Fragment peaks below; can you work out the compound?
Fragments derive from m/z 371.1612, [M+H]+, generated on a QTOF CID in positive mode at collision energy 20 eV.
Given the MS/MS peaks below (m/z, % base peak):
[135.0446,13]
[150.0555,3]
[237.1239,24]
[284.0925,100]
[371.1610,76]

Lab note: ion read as [M+H]+, so M = 371.1612 - 1.0073 = 370.1539 Da.
At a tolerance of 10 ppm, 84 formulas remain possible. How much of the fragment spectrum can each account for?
C13H19F5N6O -0.3 ppm, 100%
C13H22N8O3S +1.0 ppm, 100%
C11H24F2N8S2 +1.6 ppm, 100%
C20H22N2O5 +2.8 ppm, 100%
C18H24F2N2O2S +3.4 ppm, 100%
Candidate C20H22N2O5 preferred (+2.8 ppm, RDBE 11); candidates such as C13H19F5N6O achieve the same coverage only with more heteroatom kinds.
Given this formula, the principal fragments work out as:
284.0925 C16H14NO4+, loss of morpholine (C4H9NO)
237.1239 C12H17N2O3+, loss of C8H6O2
150.0555 C8H8NO2+, loss of C12H15NO3
135.0446 C8H7O2+, loss of C12H16N2O3; methylenedioxybenzyl or methoxybenzoyl
Rough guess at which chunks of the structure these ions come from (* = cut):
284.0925 *C(=O)c1ccc(OC)c(NC(=O)C2CC2c2ccco2)c1
237.1239 *Nc1cc(C(=O)N2CCOCC2)ccc1OC
150.0555 *NC(=O)C1CC1c1ccco1
135.0446 *C(=O)C1CC1c1ccco1
Verdict: COc1ccc(C(=O)N2CCOCC2)cc1NC(=O)C1CC1c1ccco1 (formula C20H22N2O5).
